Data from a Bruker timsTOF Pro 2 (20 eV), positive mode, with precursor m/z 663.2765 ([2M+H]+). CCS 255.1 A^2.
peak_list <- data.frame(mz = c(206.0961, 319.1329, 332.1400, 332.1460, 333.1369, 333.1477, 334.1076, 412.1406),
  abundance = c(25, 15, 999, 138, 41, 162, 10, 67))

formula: C17H18FN3O3
fragments: 332.1400 C17H19FN3O3+
smiles: c1(NC(=O)C2CCN(C(=O)c3ccccc3F)CC2)cc(C)on1
